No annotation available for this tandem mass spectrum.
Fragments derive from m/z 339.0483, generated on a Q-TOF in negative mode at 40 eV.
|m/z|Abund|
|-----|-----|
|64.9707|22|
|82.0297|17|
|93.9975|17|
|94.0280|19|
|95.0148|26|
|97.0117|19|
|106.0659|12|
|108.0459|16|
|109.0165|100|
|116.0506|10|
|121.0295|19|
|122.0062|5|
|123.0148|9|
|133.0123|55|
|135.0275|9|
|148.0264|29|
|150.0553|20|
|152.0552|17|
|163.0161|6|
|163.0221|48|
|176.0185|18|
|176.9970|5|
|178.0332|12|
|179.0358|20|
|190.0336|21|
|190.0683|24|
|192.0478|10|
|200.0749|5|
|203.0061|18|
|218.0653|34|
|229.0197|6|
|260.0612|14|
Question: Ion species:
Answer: [M-H]-
Question: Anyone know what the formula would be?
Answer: C14H16N2O4S2
Question: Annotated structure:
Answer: CNS(=O)(=O)c1cc(C(=O)N(Cc2ccsc2)C2CC2)co1
